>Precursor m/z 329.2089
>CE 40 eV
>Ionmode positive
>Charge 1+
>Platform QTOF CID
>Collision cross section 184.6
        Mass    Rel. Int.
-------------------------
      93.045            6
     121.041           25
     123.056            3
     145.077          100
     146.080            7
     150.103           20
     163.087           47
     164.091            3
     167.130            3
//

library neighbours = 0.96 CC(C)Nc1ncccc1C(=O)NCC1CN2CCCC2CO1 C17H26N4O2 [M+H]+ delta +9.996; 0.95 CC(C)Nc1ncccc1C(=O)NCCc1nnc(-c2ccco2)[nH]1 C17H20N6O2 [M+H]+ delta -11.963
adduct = [M+H]+
formula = C17H24N6O
smiles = CCc1nc2n(n1)CCCC2NC(=O)c1cccnc1NC(C)C
name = N-{2-ethyl-5H,6H,7H,8H-[1,2,4]triazolo[1,5-a]pyridin-8-yl}-2-[(propan-2-yl)amino]pyridine-3-carboxamide
